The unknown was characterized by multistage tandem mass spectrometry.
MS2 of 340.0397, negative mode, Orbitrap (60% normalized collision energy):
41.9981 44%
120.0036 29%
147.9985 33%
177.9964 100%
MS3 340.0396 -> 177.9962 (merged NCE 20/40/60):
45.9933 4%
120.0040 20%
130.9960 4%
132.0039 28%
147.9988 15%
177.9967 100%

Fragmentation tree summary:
C16H10N3O4S- -(C8H6N2O2)-> C8H4NO2S-
adduct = [M-H]-
formula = C16H11N3O4S
smiles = c1cc([N+](=O)[O-])cc2cc(C(=O)Nc3ccc(C(N)=O)cc3)sc12
